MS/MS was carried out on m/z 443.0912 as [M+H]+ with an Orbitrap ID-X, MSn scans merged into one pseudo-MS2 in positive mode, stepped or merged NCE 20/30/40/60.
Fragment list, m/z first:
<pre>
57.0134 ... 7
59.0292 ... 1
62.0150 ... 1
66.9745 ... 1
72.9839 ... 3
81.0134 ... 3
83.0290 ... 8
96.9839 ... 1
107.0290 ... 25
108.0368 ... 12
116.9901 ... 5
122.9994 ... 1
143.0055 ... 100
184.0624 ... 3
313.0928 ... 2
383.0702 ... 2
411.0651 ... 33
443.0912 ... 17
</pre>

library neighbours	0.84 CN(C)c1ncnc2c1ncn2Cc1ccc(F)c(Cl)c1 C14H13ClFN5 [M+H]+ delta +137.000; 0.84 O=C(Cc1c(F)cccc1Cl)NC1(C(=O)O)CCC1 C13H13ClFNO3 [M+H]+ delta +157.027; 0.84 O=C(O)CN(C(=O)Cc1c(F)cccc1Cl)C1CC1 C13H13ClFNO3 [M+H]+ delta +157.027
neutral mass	442.0844
candidate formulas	C13H26Cl2FN2O7P (+0.1 ppm), C19H12F2N6O5 (+0.5 ppm), C21H16ClFN4O4 (-1.1 ppm), C22H20ClN2O4P (-2.3 ppm), C10H17ClF5N8O2P (+4.2 ppm); 173 CHNOPSFCl formulas within 5 ppm
formula	C21H16ClFN4O4
precursor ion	C21H17ClFN4O4+
smiles	COC(=O)c1cccc(-n2ccn3c(=O)n(Cc4c(F)cccc4Cl)nc3c2=O)c1C
